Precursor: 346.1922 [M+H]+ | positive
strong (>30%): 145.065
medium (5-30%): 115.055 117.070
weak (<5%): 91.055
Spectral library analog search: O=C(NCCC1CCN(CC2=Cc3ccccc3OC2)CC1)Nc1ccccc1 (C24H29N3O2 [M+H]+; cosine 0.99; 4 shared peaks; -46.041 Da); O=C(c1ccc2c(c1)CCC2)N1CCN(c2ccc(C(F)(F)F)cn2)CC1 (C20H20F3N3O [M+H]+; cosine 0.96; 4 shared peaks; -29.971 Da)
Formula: C22H23N3O
Main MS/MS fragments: 145.065 C10H9O+; 117.070 C9H9+; 115.055 C9H7+
Degree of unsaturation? 13
List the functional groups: amide, benzene ring, piperidine, imidazole
Enter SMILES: O=C(c1ccc2c(c1)CCC2)N1CCC(c2nc3ccccc3[nH]2)CC1
Instrument: Bruker timsTOF Pro 2
Collision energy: 40 eV
Collision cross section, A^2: 187.2
